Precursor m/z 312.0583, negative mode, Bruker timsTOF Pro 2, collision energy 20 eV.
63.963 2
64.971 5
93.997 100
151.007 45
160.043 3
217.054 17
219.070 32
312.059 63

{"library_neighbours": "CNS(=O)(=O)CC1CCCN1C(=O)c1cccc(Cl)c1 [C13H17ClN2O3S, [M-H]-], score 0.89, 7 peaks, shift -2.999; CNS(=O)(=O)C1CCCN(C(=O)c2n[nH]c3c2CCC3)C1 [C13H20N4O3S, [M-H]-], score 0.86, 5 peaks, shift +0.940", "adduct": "[M-H]-", "neutral_mass": "313.0652", "formula": "C13H16ClN3O2S", "precursor_ion": "C13H15ClN3O2S-", "groups": "aniline nitrogen, nitrile, sulfonamide, benzene ring, pyrrolidine, aryl chloride", "smiles": "CNS(=O)(=O)CC1CCCN1c1ccc(Cl)cc1C#N"}
